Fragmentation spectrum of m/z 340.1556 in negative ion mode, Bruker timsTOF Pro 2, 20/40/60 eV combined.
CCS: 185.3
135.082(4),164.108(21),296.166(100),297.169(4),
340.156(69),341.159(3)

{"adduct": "[M-H]-", "formula": "C20H23NO4", "fragments": "296.166 C19H22NO2-; 164.108 C10H14NO-; 135.082 C9H11O-", "smiles": "CC(C(=O)N1CCC(Cc2occc2C(=O)O)CC1)c1ccccc1", "name": "2-{[1-(2-phenylpropanoyl)piperidin-4-yl]methyl}furan-3-carboxylic acid"}
